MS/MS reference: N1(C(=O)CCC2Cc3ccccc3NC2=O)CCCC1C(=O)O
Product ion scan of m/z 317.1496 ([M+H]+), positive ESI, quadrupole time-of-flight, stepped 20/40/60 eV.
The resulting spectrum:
> 30 % at m/z 104.0502 132.0469 174.0922 202.0848.
5–30 % at m/z 129.0584 130.0644 158.0602 202.0927.
